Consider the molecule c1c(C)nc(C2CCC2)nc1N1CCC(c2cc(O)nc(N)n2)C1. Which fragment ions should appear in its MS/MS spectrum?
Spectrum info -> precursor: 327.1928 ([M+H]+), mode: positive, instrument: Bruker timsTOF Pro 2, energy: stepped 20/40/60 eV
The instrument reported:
122.0608 88
164.0825 47 C8H10N3O+
212.1192 81
214.1346 55 C13H16N3+
240.1143 112
282.1361 182 C15H16N5O+
299.1629 571 C15H19N6O+
327.1938 999 C17H23N6O+
Collision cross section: 184.7
